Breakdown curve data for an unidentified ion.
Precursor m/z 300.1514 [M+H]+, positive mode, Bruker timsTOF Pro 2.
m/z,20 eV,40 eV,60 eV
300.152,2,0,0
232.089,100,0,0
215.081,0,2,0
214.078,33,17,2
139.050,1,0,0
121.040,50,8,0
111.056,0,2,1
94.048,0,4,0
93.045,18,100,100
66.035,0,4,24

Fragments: 232.089 C12H11FN3O+; 214.078 C12H9FN3+; 121.040 C6H5N2O+
Formula: C17H18FN3O
Smiles: Cc1cnc(C(=O)N(c2ccccc2F)C2CCCC2)cn1
